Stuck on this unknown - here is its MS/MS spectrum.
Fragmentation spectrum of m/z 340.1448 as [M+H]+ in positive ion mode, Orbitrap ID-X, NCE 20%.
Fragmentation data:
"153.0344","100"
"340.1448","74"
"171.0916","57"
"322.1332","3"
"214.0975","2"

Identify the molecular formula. C19H18FN3O2
Identify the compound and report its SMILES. COc1ccc(C(=O)NCCc2ccn(-c3ccccc3)n2)c(F)c1
